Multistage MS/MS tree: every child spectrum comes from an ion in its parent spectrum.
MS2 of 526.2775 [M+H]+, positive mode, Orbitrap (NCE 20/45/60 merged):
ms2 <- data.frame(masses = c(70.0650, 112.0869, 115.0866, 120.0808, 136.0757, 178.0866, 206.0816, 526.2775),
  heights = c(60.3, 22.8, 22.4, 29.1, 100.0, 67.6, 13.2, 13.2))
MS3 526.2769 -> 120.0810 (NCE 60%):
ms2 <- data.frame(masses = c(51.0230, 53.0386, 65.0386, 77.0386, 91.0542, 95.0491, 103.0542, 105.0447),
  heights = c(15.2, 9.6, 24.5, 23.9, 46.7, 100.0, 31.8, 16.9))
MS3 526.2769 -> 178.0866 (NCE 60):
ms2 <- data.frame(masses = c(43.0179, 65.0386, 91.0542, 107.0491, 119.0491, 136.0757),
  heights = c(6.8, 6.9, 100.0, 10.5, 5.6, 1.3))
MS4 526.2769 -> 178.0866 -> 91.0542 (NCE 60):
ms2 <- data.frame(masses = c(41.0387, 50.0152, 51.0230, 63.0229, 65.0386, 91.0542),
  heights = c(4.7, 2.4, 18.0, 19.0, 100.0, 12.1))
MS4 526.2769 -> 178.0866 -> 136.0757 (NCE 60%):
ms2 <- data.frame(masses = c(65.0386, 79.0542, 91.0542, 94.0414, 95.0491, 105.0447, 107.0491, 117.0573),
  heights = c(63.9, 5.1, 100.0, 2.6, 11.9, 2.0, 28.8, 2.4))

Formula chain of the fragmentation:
C26H36N7O5+ -(C18H26N6O5)-> C8H10N+
C26H36N7O5+ -(C16H24N6O3)-> C10H12NO2+ -(C3H5NO2)-> C7H7+
C26H36N7O5+ -(C16H24N6O3)-> C10H12NO2+ -(C2H2O)-> C8H10NO+
1. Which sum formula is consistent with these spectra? C26H35N7O5
2. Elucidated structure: C(N)(=O)C(Cc1ccccc1)NC(=O)C(CCCN=C(N)N)NC(=O)C(Cc1ccc(O)cc1)NC(C)=O
3. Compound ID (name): DTP3
